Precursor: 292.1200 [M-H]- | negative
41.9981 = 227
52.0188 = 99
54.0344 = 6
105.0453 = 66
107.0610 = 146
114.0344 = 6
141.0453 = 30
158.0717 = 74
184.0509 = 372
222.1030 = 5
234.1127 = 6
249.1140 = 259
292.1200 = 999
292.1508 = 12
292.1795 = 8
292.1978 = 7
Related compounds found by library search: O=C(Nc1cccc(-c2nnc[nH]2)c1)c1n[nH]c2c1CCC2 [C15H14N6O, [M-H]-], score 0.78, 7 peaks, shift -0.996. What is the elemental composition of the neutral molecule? C16H15N5O. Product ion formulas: 184.0509 C10H6N3O-; 158.0717 C9H8N3-; 107.0610 C6H7N2-; 52.0188 C3H2N-; 41.9981 CNO-. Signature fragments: 41.9981 = cyanate. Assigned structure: O=C(Nc1cccc(-c2ccn[nH]2)c1)c1n[nH]c2c1CCC2. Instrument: Orbitrap ID-X. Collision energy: merged NCE 20/30/60.
